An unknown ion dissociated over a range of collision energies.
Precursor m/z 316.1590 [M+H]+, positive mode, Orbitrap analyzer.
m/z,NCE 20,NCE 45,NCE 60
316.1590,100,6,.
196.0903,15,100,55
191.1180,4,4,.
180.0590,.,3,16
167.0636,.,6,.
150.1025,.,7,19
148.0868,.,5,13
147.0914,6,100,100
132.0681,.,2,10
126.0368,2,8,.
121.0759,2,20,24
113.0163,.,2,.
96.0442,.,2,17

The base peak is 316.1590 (C16H22N5S+) when the collision energy is low and 147.0914 (C9H11N2+) when it is high.
Question: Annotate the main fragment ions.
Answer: 196.0903 C9H14N3S+; 180.0590 C8H10N3S+; 150.1025 C8H12N3+; 148.0868 C8H10N3+; 147.0914 C9H11N2+; 121.0759 C7H9N2+
Question: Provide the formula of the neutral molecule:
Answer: C16H21N5S
Question: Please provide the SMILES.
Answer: CSc1nc(C)c(C)c(N2CCN(c3ccccn3)CC2)n1
